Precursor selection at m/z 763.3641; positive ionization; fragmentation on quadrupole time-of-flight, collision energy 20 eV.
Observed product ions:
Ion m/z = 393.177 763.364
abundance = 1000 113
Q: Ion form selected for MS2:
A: [2M+Na]+
Q: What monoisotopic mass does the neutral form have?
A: 370.1866
Q: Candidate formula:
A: C17H22N8O2
